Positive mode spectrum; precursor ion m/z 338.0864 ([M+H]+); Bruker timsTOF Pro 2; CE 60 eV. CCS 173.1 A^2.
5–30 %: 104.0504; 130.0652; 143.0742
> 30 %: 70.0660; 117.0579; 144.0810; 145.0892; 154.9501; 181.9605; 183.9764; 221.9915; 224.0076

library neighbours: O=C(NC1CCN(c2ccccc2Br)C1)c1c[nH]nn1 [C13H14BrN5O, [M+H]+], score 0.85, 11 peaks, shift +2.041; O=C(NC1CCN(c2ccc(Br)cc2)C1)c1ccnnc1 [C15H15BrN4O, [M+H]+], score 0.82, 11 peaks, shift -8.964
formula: C15H20BrN3O
groups: amide; secondary amine; aniline nitrogen; benzene ring; pyrrolidine; aryl bromide
smiles: O=C(NC1CCN(c2ccccc2Br)C1)C1CCCN1
